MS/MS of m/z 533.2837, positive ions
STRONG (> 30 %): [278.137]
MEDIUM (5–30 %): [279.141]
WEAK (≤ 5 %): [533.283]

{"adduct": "[2M+Na]+", "neutral_mass": "255.1471", "formula": "C13H21NO4", "fragments": "278.137 C13H21NNaO4+", "instrument": "Bruker timsTOF Pro 2", "collision_energy": "20/40/60 eV combined", "ccs": "214.2"}
